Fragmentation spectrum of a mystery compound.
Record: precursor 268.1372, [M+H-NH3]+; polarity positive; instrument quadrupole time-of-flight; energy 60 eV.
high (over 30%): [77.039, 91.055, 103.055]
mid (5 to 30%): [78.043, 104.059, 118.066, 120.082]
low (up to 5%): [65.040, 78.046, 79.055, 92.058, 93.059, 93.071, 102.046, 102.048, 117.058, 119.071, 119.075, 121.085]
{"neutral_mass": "284.1558", "precursor_ion": "C14H22NO2S+", "fragments": "120.082 C8H10N+; 118.066 C8H8N+; 117.058 C8H7N+; 103.055 C8H7+; 93.071 C7H9+; 91.055 C7H7+; 77.039 C6H5+", "diagnostic_ions": "91.055 = benzyl/tropylium, 77.039 = phenyl", "formula": "C14H24N2O2S", "rdbe": "4", "groups": "primary amine; sulfonamide; benzene ring", "smiles": "CC(C)(C)CCS(=O)(=O)NCC(N)c1ccccc1"}
